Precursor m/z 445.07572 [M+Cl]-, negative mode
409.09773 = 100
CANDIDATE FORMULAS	C17H25ClF2N2OS2 (-0.4 ppm), C22H20Cl2N4 (-0.4 ppm), C17H19FN4O5S (+0.7 ppm); 113 CHNOPSFCl formulas within 5 ppm
FORMULA	C22H20Cl2N4
NEUTRAL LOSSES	ClH (hydrogen chloride) to 409.09773
CLASS	Organoheterocyclic compounds > Quinolines and derivatives > Imidazoquinolines
GROUPS	aniline nitrogen; benzene ring; pyridine; imidazole; aryl chloride
SMILES	Clc1ccc(Nc2nc3ccccc3c3nc(C4CCCCC4)[nH]c23)cc1Cl
INSTRUMENT	Orbitrap ID-X
COLLISION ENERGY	merged NCE 15/20
